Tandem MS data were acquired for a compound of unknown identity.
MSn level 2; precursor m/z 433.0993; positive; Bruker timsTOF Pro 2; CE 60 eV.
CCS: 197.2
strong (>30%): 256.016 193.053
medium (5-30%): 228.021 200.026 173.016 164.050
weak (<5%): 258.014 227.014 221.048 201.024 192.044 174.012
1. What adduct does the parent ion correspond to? [M+H]+
2. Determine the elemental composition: C21H21ClN2O4S
3. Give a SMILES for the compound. CS(=O)(=O)CC1CCCN(C(=O)c2cccc(Oc3cccc(Cl)c3C#N)c2)C1
